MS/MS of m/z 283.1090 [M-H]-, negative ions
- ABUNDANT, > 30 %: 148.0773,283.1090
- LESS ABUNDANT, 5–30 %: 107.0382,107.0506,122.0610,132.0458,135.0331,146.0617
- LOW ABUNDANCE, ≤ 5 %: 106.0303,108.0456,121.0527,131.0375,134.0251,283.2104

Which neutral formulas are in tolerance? C16H16N2O3 (+0.6 ppm), C14H18F2N2S (+1.4 ppm), C11H16F4N2O2 (+5.2 ppm), C11H22FO5P (-9.2 ppm); 32 CHNOPSFCl formulas within 10 ppm
Formula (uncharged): C16H16N2O3
Which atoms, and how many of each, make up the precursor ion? C16H15N2O3-
Tentative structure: c12cc(C)ccc1N(C(=O)c1c[nH]c(=O)cc1C)CCO2
Instrument: Bruker timsTOF Pro 2
Which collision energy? stepped 20/40/60 eV
CCS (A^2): 171.4
